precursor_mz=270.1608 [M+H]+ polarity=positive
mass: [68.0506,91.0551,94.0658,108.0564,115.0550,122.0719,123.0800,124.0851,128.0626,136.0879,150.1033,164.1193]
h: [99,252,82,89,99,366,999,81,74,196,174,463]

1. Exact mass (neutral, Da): 269.1528
2. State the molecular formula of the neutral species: C16H19N3O
3. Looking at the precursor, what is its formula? C16H20N3O+
4. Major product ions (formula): 164.1193 C9H14N3+, 136.0879 C7H10N3+, 123.0800 C8H11O+, 122.0719 C6H8N3+, 91.0551 C7H7+
5. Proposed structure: c1ccc(C2OCCC2c2nnc3n2CCCC3)cc1
6. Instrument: Bruker timsTOF Pro 2
7. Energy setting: 60 eV
8. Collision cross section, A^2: 161.0
